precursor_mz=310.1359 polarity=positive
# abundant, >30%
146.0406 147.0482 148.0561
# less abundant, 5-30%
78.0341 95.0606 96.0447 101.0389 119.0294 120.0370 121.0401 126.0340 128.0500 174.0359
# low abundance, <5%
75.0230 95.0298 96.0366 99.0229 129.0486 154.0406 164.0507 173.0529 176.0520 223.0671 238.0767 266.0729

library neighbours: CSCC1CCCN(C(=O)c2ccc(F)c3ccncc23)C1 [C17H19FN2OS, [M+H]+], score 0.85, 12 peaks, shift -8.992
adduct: [M+H]+
neutral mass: 309.1277
formula: C18H16FN3O
precursor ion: C18H17FN3O+
smiles: CC(C)N(C(=O)c1cnc2ccc(F)cc2c1)c1cccnc1
instrument: Bruker timsTOF Pro 2
collision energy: 60 eV
ccs: 173.1
